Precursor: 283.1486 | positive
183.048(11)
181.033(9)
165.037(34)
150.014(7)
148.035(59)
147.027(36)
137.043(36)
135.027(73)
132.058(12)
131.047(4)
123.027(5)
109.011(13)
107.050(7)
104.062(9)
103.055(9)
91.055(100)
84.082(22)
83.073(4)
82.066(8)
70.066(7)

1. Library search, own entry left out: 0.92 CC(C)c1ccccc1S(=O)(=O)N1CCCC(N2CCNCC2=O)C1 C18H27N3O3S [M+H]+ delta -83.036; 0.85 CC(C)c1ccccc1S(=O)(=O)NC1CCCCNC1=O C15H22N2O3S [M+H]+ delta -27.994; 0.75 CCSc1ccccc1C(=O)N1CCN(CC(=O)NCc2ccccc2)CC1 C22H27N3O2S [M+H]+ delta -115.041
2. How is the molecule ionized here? [M+H]+
3. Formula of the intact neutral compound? C14H22N2O2S
4. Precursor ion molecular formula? C14H23N2O2S+
5. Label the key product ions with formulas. 137.043 C8H9S+; 135.027 C8H7S+; 91.055 C7H7+
6. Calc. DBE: 5
7. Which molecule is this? 1-{1-[2-(propan-2-yl)benzenesulfonyl]pyrrolidin-2-yl}methanamine
8. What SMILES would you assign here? CC(C)c1ccccc1S(=O)(=O)N1CCCC1CN
9. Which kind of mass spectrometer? Bruker timsTOF Pro 2
10. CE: 40 eV
